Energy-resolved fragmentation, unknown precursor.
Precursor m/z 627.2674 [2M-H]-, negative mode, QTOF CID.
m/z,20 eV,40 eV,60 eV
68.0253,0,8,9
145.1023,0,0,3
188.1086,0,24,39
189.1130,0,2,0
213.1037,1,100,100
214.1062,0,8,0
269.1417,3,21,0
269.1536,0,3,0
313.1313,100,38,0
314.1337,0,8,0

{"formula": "C16H18N4O3", "smiles": "Cc1ccc(C2CC2C(=O)Nc2ncn(CC(=O)O)n2)cc1C"}
